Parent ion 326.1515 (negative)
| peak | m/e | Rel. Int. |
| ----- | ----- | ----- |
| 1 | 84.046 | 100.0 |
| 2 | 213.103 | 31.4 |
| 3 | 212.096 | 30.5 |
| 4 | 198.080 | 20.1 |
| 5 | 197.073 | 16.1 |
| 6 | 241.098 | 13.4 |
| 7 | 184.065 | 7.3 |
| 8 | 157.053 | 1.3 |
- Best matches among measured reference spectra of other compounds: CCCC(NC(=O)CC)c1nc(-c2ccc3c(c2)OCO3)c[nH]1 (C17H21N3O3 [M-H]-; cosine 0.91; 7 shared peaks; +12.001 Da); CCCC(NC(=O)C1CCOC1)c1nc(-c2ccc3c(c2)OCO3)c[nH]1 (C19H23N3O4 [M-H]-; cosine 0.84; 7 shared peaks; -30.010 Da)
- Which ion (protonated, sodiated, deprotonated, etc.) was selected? [M-H]-
- Assigned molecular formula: C18H21N3O3
- Annotate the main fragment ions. 213.103 C13H13N2O-; 212.096 C13H12N2O-; 84.046 C4H6NO-
- m/z 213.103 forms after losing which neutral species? C5H7NO2
- Suggested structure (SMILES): CCCC(NC(=O)C1CC1)c1nc(-c2ccc3c(c2)OCO3)c[nH]1
- Identify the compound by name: N-{1-[4-(1,3-dioxaindan-5-yl)-1H-imidazol-2-yl]butyl}cyclopropanecarboxamide
- MS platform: Bruker timsTOF Pro 2
- Energy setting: 40 eV
- CCS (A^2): 188.0
